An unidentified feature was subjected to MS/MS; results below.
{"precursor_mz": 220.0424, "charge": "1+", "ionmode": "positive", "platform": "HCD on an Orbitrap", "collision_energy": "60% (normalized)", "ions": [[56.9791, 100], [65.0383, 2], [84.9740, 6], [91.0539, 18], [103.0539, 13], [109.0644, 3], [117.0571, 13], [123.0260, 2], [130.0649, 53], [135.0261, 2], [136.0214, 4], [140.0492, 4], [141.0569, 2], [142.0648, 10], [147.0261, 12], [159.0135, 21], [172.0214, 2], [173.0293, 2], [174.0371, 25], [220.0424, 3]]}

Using [M+H]+, the arithmetic 220.0424 - 1.0073 gives 219.0351 Da for M.
7 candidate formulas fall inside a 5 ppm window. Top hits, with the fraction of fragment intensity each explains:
C11H9NO2S -1.3 ppm, 100%
C5H8F3NO5 -1.5 ppm, 21%
C6H10ClN5S +2.6 ppm, 34%
C8H7F2NO4 +3.7 ppm, 16%
C6H9F4NOS +4.7 ppm, 34%
m/z 174.0371 cannot arise from C6H10ClN5S, but from C11H9NO2S it is readily C10H8NS+.
Given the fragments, C11H9NO2S is the most plausible formula (-1.3 ppm; RDBE 8).
Subformula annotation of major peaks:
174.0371 C10H8NS+, loss of formic acid (or H2O + CO) (CH2O2)
159.0135 C9H5NS+, loss of C2H5O2
91.0539 C7H7+, loss of C4H3NO2S
Each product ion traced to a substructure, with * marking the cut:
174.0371 *c1csc(-c2ccc(C)cc2)n1
159.0135 *c1ccc(-c2nc(*)cs2)cc1
91.0539 *c1ccc(C)cc1
Note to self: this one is Cc1ccc(-c2nc(C(=O)O)cs2)cc1, C11H9NO2S.
